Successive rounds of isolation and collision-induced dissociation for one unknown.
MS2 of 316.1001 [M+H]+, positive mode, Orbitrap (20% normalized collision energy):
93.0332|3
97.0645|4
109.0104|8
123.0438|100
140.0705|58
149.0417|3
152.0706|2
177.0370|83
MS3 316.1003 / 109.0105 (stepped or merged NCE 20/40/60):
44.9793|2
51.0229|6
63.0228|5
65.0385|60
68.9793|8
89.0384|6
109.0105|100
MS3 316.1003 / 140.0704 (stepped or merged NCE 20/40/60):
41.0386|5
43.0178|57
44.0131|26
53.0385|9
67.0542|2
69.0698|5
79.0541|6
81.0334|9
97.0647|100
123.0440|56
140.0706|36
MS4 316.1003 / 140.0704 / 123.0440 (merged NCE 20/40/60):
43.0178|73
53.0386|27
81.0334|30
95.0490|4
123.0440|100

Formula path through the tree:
C17H18NO3S+, minus C11H13NO3 gives C6H5S+
C17H18NO3S+, minus C10H8OS gives C7H10NO2+, minus H3N gives C7H7O2+
{"formula": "C17H17NO3S", "smiles": "Cc1cc(C(=O)NCC(c2ccsc2)c2ccco2)c(C)o1"}
